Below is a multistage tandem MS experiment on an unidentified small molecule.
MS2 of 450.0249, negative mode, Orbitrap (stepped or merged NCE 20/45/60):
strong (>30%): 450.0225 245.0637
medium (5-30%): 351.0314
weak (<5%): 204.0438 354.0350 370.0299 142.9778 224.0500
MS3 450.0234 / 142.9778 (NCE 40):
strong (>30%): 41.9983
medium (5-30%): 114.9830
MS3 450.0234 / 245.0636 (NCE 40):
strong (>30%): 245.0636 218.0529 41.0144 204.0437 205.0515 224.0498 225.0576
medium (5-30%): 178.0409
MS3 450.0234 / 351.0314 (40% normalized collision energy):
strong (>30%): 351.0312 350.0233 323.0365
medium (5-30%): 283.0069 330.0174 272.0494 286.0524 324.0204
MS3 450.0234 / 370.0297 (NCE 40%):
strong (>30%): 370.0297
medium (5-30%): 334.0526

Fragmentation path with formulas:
C18H11ClF2N5O3S-, minus C6H4ClNO3S gives C12H7F2N4-
1. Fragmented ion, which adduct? [M-H]-
2. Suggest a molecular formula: C18H12ClF2N5O3S
3. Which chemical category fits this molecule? Pyridines and derivatives / Pyridinesulfonamides
4. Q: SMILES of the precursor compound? n1cc(C#Cc2c(F)ccc(NS(=O)(=O)c3cc(Cl)cnc3OC)c2F)cnc1N
5. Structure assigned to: GCN2iB
